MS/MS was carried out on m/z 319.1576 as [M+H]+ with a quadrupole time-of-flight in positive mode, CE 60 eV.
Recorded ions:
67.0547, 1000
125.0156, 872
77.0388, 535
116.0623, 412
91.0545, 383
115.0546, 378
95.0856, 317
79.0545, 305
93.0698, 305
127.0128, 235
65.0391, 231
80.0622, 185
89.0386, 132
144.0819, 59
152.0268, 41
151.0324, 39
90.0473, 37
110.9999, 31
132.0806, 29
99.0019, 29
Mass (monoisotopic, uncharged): 318.1499. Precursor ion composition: C18H24ClN2O+. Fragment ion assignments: 125.0156 C7H6Cl+; 116.0623 C9H8+; 115.0546 C9H7+; 95.0856 C7H11+; 91.0545 C7H7+; 79.0545 C6H7+; 77.0388 C6H5+; 67.0547 C5H7+. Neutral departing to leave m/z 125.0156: C11H18N2O. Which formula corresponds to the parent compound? C18H23ClN2O. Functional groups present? amide, secondary amine, benzene ring, aryl chloride. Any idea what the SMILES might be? O=C(CNC1(c2cccc(Cl)c2)CC1)NC(C1CC1)C1CC1.
